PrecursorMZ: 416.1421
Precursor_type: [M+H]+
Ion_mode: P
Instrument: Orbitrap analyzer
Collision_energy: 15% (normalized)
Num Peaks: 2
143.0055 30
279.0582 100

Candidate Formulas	C23H23ClFNO3 (-0.5 ppm), C26H22ClNO2 (+2.2 ppm), C13H18FN9O6 (-3.8 ppm), C14H16F3N9O3 (+4.8 ppm); 86 CHNOPSFCl formulas within 5 ppm
Formula	C23H23ClFNO3
Fragments	279.0582 C15H13ClFO2+, 143.0055 C7H5ClF+
Rdbe	12
Groups	alcohol, methoxy, secondary amine, benzene ring, aryl fluoride, aryl chloride
Name	2-({4-[(2-chloro-6-fluorobenzyl)oxy]-3-methoxybenzyl}amino)-1-phenylethanol
Smiles	COc1cc(CNCC(O)c2ccccc2)ccc1OCc1c(F)cccc1Cl
